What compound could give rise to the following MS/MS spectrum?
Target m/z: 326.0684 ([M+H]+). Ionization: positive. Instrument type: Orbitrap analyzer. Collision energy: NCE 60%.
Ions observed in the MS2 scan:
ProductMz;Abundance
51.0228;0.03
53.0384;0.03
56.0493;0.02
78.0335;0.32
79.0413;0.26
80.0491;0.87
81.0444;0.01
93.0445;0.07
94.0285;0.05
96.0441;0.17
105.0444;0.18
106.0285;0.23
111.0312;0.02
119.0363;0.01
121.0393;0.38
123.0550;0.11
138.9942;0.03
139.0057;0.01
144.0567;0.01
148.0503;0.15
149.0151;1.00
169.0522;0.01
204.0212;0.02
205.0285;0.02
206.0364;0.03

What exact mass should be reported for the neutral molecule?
325.0618
Annotate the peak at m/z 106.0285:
C6H4NO+
Formula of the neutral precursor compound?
C17H12ClN3O2
What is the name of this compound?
N'-{(E)-[5-(4-chlorophenyl)furan-2-yl]methylidene}pyridine-3-carbohydrazide
Tentative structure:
O=C(NN=Cc1ccc(-c2ccc(Cl)cc2)o1)c1cccnc1
